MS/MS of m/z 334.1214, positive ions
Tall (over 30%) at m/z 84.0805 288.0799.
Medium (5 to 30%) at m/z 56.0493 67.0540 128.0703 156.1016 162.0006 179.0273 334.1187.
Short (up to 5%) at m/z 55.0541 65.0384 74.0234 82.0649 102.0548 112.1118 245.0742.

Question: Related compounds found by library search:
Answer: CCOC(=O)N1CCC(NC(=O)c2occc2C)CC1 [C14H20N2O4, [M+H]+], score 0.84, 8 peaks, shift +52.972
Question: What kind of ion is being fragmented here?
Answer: [M+H]+
Question: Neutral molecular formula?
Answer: C16H19N3O3S
Question: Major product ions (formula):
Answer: 288.0799 C14H14N3O2S+, 179.0273 C8H7N2OS+, 162.0006 C8H4NOS+, 156.1016 C8H14NO2+, 128.0703 C6H10NO2+, 84.0805 C5H10N+, 67.0540 C5H7+, 56.0493 C3H6N+
Question: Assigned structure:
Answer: CCOC(=O)N1CCC(n2c(=S)[nH]c3ccccc3c2=O)CC1
Question: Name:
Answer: ethyl 4-(4-oxo-2-thioxo-1,4-dihydro-3(2H)-quinazolinyl)-1-piperidinecarboxylate
Question: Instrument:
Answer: Orbitrap ID-X
Question: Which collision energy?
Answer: merged NCE 15/20/60
